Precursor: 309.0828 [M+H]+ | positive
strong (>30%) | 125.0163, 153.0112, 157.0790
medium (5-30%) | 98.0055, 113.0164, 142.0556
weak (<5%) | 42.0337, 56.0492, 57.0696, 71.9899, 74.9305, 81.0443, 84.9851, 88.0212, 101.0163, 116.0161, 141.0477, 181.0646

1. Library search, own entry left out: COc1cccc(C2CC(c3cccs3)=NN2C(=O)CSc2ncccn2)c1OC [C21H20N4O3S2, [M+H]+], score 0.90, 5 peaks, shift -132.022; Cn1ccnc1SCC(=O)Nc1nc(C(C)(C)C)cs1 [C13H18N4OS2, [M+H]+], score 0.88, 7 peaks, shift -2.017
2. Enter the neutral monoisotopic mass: 308.0766
3. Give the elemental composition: C13H16N4OS2
4. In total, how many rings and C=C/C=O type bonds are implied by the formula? 8
5. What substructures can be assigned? amide; thioether; thiazole; pyrimidine
6. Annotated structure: CC(C)(C)c1csc(NC(=O)CSc2ncccn2)n1
7. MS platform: Orbitrap ID-X
8. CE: 60% (normalized)
